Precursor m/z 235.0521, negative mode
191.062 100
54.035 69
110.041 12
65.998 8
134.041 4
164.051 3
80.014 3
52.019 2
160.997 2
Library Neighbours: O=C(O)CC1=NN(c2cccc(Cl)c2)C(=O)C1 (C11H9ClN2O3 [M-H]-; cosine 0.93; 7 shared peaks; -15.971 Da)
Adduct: [M-H]-
Formula: C11H9FN2O3
Neutral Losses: CO2 (carbon dioxide) to 191.062
Groups: carboxylic acid; benzene ring; pyrazole; aryl fluoride
Smiles: Fc1ccc(-n2[nH]c(CC(=O)O)cc2=O)cc1
Name: 2-[1-(4-fluorophenyl)-5-oxo-2,5-dihydro-1H-pyrazol-3-yl]acetic acid
Instrument: Orbitrap ID-X, MSn scans merged into one pseudo-MS2
Collision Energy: merged NCE 15/20/40/60
